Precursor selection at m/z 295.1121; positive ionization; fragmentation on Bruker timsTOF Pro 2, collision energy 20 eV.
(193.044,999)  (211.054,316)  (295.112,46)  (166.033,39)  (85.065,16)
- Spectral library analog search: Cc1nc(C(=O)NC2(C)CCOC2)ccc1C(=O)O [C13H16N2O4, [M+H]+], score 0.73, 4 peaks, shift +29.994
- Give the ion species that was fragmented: [M+H]+
- Elemental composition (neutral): C14H18N2O3S
- Molecular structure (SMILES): CCCCC(=O)OCc1nc2sc(C)c(C)c2c(=O)[nH]1
